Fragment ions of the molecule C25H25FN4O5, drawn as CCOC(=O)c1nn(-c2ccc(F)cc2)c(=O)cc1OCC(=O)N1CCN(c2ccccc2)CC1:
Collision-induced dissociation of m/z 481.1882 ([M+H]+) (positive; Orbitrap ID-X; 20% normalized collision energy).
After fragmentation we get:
strong (>30%): 159.0916 435.1463 481.1879
medium (5-30%): 173.1074 201.1022 203.1177 407.1515
weak (<5%): 160.0992
